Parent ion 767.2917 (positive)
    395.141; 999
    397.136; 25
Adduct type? [2M+Na]+
Formula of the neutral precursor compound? C20H24N2O3S
Instrument: Bruker timsTOF Pro 2
Which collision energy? 60 eV
CCS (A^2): 282.1
